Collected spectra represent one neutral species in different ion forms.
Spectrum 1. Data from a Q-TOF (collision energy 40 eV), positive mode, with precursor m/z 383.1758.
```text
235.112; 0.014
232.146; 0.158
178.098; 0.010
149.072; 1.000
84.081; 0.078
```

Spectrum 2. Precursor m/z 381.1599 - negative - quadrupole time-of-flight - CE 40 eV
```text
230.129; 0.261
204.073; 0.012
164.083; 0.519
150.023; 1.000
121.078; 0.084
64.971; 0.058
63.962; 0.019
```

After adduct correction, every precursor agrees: 382.1685 from 383.1758 as [M+H]+; 382.1672 from 381.1599 as [M-H]-.
Formula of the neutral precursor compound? C17H26N4O4S. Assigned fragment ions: from the [M+H]+ precursor, 232.146 C13H18N3O+, 149.072 C8H9N2O+, 84.081 C5H10N+. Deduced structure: O=C(c1[nH]nc2c1CCCC2)N1CCCC(S(=O)(=O)N2CCOCC2)C1.
